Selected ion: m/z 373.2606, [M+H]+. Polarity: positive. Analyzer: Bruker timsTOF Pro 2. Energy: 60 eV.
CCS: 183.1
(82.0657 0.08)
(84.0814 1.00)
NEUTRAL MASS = 372.2525
FORMULA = C21H32N4O2
PRECURSOR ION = C21H33N4O2+
RDBE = 8
GROUPS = amide, tertiary amine, urea, benzene ring, piperazine, pyrrolidine
SMILES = C(=O)(NCCc1c(C)cccc1C)N1CCN(C(=O)C2CCCN2C)CC1
